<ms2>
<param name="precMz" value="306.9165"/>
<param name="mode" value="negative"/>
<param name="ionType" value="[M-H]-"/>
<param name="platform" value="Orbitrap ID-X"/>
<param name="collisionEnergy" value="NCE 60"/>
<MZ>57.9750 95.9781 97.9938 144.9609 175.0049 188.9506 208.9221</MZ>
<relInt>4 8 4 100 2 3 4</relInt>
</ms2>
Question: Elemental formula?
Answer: C9H6Cl2N2O2S2
Question: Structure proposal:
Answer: O=S(=O)(Nc1nccs1)c1cc(Cl)ccc1Cl
